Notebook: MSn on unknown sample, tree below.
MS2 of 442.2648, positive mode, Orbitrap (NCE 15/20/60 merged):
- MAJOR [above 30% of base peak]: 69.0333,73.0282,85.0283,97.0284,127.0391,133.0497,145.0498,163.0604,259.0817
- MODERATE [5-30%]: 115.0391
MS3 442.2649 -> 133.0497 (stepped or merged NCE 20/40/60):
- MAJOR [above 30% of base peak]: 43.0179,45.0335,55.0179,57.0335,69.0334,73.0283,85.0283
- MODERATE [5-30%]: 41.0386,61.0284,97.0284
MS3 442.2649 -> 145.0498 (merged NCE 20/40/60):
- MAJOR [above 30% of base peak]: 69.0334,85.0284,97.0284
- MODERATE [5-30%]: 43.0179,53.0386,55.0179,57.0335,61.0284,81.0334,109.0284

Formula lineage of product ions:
C19H40NO10+ -(C14H31NO6)-> C5H9O4+
C19H40NO10+ -(C13H31NO6)-> C6H9O4+
Precursor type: [M+NH4]+. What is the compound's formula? C19H36O10. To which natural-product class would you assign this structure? Fatty acids; Fatty acyl glycosides. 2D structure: CCCCCCCCOC1OC(COC2OCC(O)C(O)C2O)C(O)C(O)C1O. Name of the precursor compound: (2R,3R,4S,5S,6R)-2-octoxy-6-[[(2S,3R,4S,5R)-3,4,5-trihydroxyoxan-2-yl]oxymethyl]oxane-3,4,5-triol.
